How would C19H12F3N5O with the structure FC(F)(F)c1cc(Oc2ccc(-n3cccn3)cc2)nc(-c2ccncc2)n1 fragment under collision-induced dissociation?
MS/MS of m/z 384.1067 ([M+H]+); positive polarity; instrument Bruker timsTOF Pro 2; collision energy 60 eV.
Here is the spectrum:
DOMINANT: m/z 105.0452 116.0500 172.0377 317.0778 [C16H10F3N3O+]
INTERMEDIATE: m/z 79.0420 89.0388 142.0533 143.0609 [C9H7N2+] 213.0517 242.0549 [C10H7F3N3O+] 247.0991 316.0720 [C16H9F3N3O+]
